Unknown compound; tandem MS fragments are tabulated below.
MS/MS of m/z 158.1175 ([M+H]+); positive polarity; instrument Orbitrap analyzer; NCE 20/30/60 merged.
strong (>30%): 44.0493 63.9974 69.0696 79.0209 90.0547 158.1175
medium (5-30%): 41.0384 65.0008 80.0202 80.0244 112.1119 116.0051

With [M+H]+ as the ion type, we get M = 158.1175 - 1.0073 = 157.1102.
Only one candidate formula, C8H15NO2, falls inside +/-5 ppm (-0.4 ppm; RDBE 2).
MS2 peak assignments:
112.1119 C7H14N+, loss of formic acid (or H2O + CO) (CH2O2)
90.0547 C3H8NO2+, loss of C5H8
69.0696 C5H9+, loss of C3H7NO2
44.0493 C2H6N+, loss of C6H10O2
41.0384 C3H5+, loss of C5H11NO2
Possible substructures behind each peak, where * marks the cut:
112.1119 *C(C)NC1CCCC1
90.0547 *NC(C)C(=O)O
69.0696 *C1CCCC1
It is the C8H15NO2 compound drawn as CC(NC1CCCC1)C(=O)O.
